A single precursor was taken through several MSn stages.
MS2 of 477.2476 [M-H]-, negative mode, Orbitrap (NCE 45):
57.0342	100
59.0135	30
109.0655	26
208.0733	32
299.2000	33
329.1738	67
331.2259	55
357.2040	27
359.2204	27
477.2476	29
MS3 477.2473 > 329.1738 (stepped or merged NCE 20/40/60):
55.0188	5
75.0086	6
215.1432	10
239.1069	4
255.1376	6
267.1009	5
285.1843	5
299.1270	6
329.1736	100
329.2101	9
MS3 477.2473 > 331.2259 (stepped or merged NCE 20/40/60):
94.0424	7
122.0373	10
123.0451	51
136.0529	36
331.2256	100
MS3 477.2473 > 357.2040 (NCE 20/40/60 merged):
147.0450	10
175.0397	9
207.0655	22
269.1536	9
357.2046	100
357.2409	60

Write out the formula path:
C26H37O8- -(C6H12O4)-> C20H25O4-
C26H37O8- -(C5H6O5)-> C21H31O3-
1. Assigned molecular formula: C26H38O8
2. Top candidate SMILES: C=C1CC2C(C)(CCC(=O)O)C(C(C)(C)O)CCC2(C)C2(C(=O)OC)C(=O)C(C)(O)C(=O)C12C
